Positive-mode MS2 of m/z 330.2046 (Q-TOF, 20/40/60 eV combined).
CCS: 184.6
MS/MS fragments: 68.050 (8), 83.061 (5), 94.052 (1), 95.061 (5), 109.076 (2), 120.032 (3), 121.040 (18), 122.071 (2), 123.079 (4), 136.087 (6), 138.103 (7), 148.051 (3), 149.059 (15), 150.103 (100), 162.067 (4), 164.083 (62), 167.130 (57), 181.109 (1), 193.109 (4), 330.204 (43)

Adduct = [M+H]+
Neutral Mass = 329.1964
Formula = C16H23N7O
Name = 1-[6-(dimethylamino)pyridin-3-yl]-3-{2-ethyl-5H,6H,7H,8H-[1,2,4]triazolo[1,5-a]pyridin-8-yl}urea
Smiles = CCc1nc2n(n1)CCCC2NC(=O)Nc1ccc(N(C)C)nc1
